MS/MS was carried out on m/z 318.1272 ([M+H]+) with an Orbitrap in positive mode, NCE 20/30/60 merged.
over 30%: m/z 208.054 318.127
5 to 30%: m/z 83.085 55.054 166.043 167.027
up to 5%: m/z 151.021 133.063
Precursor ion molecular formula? C16H20N3O2S+
Assign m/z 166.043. C7H8N3S+
Predicted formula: C16H19N3O2S
What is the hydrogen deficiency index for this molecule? 9
Functional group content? amide, benzene ring, thiazole
Inferred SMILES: CC(=O)Nc1ccc2nc(NC(=O)C3CCCCC3)sc2c1
